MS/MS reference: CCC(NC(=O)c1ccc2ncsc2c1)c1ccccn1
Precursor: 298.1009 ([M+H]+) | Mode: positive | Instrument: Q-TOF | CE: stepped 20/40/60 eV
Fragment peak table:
78.0342; 3.2 C5H4N+ | 90.0342; 6.5 C6H4N+ | 92.0498; 13.7 C6H6N+ | 106.9953; 6.3 | 120.0811; 78.2 C8H10N+ | 134.0063; 77.0 C7H4NS+ | 162.0018; 100.0 C8H4NOS+ | 179.0283; 3.0 C8H7N2OS+ | 280.0912; 3.6 C16H14N3S+ | 298.1015; 40.0 C16H16N3OS+
CCS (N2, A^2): 171.3
